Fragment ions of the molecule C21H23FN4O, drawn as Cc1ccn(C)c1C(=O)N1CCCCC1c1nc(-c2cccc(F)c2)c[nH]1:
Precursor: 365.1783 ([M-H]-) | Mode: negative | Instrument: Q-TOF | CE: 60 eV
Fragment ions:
- s [above 30% of base peak]: 174.0598 [C10H7FN2-] 200.0728 211.0673 [C13H8FN2-] 227.0993 [C14H12FN2-]
- m [5-30%]: 133.0318 175.0691 [C10H8FN2-] 187.0680 [C11H8FN2-] 209.0506 215.0975 [C13H12FN2-]
- w [below 5%]: 134.0434 198.0612 [C12H7FN2-]
